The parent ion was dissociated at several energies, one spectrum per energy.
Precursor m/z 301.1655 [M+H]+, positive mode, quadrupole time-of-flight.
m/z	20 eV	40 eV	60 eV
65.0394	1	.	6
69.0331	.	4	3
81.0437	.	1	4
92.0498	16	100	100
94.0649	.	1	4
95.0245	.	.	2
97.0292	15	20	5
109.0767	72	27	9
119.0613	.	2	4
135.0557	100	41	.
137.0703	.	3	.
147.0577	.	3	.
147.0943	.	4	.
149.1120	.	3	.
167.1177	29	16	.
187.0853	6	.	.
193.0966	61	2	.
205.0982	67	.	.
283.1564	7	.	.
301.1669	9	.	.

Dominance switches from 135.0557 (C7H7N2O+) to 92.0498 (C6H6N+) across the collision energy range.
1. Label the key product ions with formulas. 205.0982 C11H13N2O2+, 193.0966 C10H13N2O2+, 167.1177 C9H15N2O+, 135.0557 C7H7N2O+, 109.0767 C6H9N2+, 97.0292 C5H5O2+, 92.0498 C6H6N+
2. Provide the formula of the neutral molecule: C16H20N4O2
3. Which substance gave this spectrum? (2S,3S)-2-(1-ethyl-1H-pyrazol-4-yl)-N-[(pyridin-2-yl)methyl]oxolane-3-carboxamide
4. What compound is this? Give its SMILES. CCn1cc(C2OCCC2C(=O)NCc2ccccn2)cn1
